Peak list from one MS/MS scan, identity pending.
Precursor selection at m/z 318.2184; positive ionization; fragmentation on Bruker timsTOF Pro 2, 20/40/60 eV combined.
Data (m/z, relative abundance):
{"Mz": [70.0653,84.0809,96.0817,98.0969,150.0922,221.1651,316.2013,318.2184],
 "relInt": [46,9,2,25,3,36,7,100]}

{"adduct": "[M+H]+", "formula": "C18H27N3O2", "groups": "amide, secondary amine, tertiary amine, benzene ring, pyrrolidine", "smiles": "C1CCC(C(=O)Nc2ccc(OCCN3CCCC3)c(C)c2)N1"}
